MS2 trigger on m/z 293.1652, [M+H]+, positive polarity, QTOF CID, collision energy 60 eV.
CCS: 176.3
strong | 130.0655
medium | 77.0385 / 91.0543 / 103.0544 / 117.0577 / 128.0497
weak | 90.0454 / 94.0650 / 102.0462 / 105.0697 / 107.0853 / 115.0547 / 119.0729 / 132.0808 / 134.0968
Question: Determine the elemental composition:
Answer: C19H20N2O
Question: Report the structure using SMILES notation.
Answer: CC(C)c1ccc(NC(=O)Cc2c[nH]c3ccccc23)cc1
